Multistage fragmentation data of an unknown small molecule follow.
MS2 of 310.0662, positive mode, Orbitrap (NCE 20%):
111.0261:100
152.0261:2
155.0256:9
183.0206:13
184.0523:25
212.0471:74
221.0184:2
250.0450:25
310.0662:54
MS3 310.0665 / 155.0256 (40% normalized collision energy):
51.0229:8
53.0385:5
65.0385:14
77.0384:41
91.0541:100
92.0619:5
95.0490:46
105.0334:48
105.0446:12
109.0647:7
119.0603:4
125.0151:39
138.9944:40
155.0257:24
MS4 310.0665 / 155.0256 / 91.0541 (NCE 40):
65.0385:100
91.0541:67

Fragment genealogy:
C15H17ClNO2S+, minus C7H9NOS gives C8H8ClO+, minus CHClO gives C7H7+
1. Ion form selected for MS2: [M+H]+
2. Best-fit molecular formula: C15H16ClNO2S
3. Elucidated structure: COC(=O)C(NCCc1cccs1)c1ccccc1Cl
